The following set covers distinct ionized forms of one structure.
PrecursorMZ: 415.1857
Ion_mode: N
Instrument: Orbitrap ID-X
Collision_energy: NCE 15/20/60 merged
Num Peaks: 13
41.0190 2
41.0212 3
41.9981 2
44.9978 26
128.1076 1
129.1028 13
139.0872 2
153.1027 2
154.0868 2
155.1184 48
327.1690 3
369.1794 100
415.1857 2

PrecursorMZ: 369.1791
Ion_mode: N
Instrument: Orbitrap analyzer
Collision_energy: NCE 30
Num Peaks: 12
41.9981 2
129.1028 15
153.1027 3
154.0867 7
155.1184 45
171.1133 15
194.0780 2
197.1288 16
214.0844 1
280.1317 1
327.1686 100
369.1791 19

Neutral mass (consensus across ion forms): 370.1875 from 415.1857 as [M+HCOO]-; 370.1864 from 369.1791 as [M-H]-
formula	C19H25F3N2O2
fragments	from the [M-H]- precursor, 327.1686 C17H22F3N2O-; 197.1288 C10H17N2O2-; 171.1133 C8H15N2O2-; 155.1184 C8H15N2O-; 129.1028 C6H13N2O-
smiles	CCC(C)C(NC(C)=O)C(=O)NC1CC(c2ccc(C(F)(F)F)cc2)C1
